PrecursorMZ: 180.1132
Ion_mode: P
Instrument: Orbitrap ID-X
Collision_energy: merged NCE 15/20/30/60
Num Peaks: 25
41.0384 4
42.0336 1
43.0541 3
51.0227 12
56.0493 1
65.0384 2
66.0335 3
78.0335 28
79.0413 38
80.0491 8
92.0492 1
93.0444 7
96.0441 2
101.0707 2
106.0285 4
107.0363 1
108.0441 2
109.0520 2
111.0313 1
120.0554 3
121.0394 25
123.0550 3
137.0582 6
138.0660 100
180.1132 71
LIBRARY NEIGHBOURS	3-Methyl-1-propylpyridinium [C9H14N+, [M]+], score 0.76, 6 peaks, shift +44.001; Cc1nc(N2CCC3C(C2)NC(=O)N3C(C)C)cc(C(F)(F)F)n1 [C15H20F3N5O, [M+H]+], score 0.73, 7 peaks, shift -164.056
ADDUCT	[M+H]+
NEUTRAL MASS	179.1059
CANDIDATE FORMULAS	C9H13N3O (+0.3 ppm)
FORMULA	C9H13N3O
FRAGMENTS	138.0660 C6H8N3O+, 79.0413 C5H5N+, 78.0335 C5H4N+
RDBE	5
CLASS	Pyridines and derivatives / Pyridinecarboxylic acids and derivatives
GROUPS	amide, pyridine
SMILES	CC(C)NNC(=O)c1ccncc1
NAME	iproniazid
